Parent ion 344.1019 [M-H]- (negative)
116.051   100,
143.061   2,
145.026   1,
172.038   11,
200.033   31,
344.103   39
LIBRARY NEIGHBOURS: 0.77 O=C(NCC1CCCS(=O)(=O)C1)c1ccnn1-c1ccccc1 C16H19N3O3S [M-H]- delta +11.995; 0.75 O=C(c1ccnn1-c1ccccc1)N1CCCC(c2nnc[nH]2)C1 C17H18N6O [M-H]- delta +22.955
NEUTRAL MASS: 345.1089
FORMULA: C18H14F3N3O
PRECURSOR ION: C18H13F3N3O-
FRAGMENTS: 200.033 C9H5F3NO-, 172.038 C8H5F3N-, 116.051 C8H6N-
SMILES: O=C(NCc1cccc(C(F)(F)F)c1)c1ccccc1-n1cccn1
INSTRUMENT: Bruker timsTOF Pro 2
COLLISION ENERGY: stepped 20/40/60 eV
CCS: 177.5
